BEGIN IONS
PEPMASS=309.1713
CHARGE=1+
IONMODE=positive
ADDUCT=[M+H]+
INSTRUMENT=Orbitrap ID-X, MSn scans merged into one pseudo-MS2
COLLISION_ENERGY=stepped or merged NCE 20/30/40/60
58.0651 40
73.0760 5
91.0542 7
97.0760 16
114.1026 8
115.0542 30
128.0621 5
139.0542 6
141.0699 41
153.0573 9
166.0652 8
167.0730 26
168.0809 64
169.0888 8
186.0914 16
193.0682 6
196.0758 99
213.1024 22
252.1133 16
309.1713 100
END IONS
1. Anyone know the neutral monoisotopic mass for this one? 308.1637
2. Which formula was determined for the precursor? C18H21N4O+
3. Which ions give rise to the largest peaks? 168.0809 C12H10N+, 167.0730 C12H9N+, 58.0651 C3H8N+
4. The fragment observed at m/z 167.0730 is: C12H9N+
5. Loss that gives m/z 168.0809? C6H11N3O
6. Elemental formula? C18H20N4O
7. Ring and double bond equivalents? 11
8. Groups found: secondary amine, benzene ring, pyridine
9. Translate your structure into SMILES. CNC(C)Cc1noc(-c2ccc(-c3ccccc3)nc2C)n1
